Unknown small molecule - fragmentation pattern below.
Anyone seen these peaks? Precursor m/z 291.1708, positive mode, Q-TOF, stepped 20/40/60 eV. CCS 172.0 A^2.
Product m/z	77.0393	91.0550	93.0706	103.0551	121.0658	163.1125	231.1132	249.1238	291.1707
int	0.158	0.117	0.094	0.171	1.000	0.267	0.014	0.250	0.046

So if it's [M+H]+, the molecule itself is 291.1708 - 1.0073 = 290.1635 Da.
Candidates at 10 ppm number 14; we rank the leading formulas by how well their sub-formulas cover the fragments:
C16H22N2O3 +1.7 ppm, 100%
C9H22N8OS -0.7 ppm, 92%
C10H23N6O2P +5.2 ppm, 92%
C9H19FN8O2 +7.0 ppm, 92%
Selected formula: C16H22N2O3 (error +1.7 ppm, RDBE 7).
Main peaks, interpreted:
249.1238 C13H17N2O3+, loss of propene (C3H6)
163.1125 C11H15O+, loss of C5H8N2O2
121.0658 C8H9O+, loss of C8H14N2O2
103.0551 C8H7+, loss of C8H16N2O3
93.0706 C7H9+, loss of C9H14N2O3
91.0550 C7H7+, loss of C9H16N2O3; benzyl/tropylium
77.0393 C6H5+, loss of C10H18N2O3; phenyl
Solution: 2-oxo-N-{2-[4-(propan-2-yloxy)phenyl]ethyl}pyrrolidine-3-carboxamide (C16H22N2O3), SMILES CC(C)Oc1ccc(CCNC(=O)C2CCNC2=O)cc1.
